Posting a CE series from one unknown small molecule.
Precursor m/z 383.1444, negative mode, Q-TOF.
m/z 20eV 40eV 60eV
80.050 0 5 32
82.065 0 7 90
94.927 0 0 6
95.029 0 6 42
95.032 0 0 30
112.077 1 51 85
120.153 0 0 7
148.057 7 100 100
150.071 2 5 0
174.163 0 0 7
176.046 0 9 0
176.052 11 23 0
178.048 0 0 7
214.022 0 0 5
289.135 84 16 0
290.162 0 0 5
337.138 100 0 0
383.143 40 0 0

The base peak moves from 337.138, C17H22FN2O2S-, at the lowest energy to 148.057, C9H7FN-, at the highest.
1. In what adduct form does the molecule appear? [M+HCOO]-
2. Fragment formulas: 337.138 C17H22FN2O2S-; 289.135 C16H18FN2O2-; 176.052 C10H7FNO-; 148.057 C9H7FN-; 112.077 C6H10NO-; 95.032 C6H4F-; 82.065 C5H8N-
3. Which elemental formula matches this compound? C17H23FN2O2S
4. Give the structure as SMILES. c1cc2c(cc1F)C(NC(=O)NCC1(SC)CCOCC1)CC2
